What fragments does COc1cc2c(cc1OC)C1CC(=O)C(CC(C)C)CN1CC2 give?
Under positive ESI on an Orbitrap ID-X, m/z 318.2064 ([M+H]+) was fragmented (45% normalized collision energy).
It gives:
-----
• 81.0697 9 (C6H9+)
• 112.1120 8 (C7H14N+)
• 150.0676 17 (C9H10O2+)
• 160.0883 22 (C11H12O+)
• 165.0912 79 (C10H13O2+)
• 176.0835 14 (C11H12O2+)
• 177.0914 27 (C11H13O2+)
• 179.1071 8 (C11H15O2+)
• 188.0835 10 (C12H12O2+)
• 189.0913 9 (C12H13O2+)
• 189.1150 8 (C12H15NO+)
• 190.0864 7 (C11H12NO2+)
• 191.1069 100 (C12H15O2+)
• 192.1022 24 (C11H14NO2+)
• 203.1069 10 (C13H15O2+)
• 205.1102 14 (C12H15NO2+)
• 206.1180 55 (C12H16NO2+)
• 220.1338 87 (C13H18NO2+)
• 276.1969 14 (C17H26NO2+)
• 318.2074 19 (C19H28NO3+)
-----
